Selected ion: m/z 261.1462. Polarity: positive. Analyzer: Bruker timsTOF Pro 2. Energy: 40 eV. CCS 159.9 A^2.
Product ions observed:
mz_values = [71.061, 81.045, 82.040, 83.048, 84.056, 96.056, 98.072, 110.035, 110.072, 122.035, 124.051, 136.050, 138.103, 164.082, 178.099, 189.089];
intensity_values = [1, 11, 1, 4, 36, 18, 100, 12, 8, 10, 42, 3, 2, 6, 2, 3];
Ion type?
[M+H]+
What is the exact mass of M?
260.1386
State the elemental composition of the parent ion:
C12H17N6O+
Label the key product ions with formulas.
124.051 C5H6N3O+, 122.035 C5H4N3O+, 110.072 C5H8N3+, 110.035 C4H4N3O+, 98.072 C4H8N3+, 96.056 C4H6N3+, 84.056 C3H6N3+, 81.045 C4H5N2+
Annotate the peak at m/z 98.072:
C4H8N3+
Neutral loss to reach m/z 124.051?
C7H11N3
Suggest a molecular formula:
C12H16N6O
Double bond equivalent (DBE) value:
8
Which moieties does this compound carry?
urea; pyrazole
Annotation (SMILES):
C1CC1Cn1nccc1NC(=O)Nc1ccn(C)n1
Proper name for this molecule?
1-[1-(cyclopropylmethyl)-1H-pyrazol-5-yl]-3-(1-methyl-1H-pyrazol-3-yl)urea
